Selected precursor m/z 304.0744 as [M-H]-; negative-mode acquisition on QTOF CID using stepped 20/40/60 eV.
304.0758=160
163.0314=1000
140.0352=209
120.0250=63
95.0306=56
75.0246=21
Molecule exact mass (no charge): 305.0812. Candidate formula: C14H12FN3O4. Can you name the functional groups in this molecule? carboxylic acid, amide, benzene ring, aryl fluoride. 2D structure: OC(=O)C1CC(NC(=O)c2noc(-c3cccc(F)c3)n2)C1.
